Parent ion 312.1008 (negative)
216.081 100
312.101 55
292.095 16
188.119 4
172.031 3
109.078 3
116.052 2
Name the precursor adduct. [M-H]-. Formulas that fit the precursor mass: C12H22F2NO2PS (+1.2 ppm), C17H11N7 (+1.5 ppm), C11H18F3N3O2S (+2.9 ppm), C8H14F3N7O3 (-9.4 ppm); 42 CHNOPSFCl formulas within 10 ppm. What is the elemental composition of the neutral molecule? C11H18F3N3O2S. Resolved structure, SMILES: CCN(CCC(F)(F)F)S(=O)(=O)c1c[nH]c(C(C)C)n1. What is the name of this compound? N-ethyl-2-(propan-2-yl)-N-(3,3,3-trifluoropropyl)-1H-imidazole-4-sulfonamide. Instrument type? Bruker timsTOF Pro 2. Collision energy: 20 eV. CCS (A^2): 163.0.
